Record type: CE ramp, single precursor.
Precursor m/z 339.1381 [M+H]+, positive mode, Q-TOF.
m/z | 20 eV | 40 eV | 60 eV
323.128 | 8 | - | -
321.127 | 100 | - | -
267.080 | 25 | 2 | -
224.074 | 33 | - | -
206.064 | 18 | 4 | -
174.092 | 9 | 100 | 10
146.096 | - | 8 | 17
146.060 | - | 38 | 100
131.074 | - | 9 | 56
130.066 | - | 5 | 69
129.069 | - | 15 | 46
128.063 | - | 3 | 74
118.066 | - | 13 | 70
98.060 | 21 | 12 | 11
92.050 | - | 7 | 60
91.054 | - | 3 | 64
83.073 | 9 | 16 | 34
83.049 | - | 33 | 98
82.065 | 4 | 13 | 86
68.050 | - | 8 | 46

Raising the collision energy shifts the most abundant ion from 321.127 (C16H21N2O3S+) to 146.060 (C9H8NO+).
Formula	C16H22N2O4S
Smiles	O=C(Nc1cccc(S(=O)(=O)N2CCCC(O)C2)c1)C1CCC1
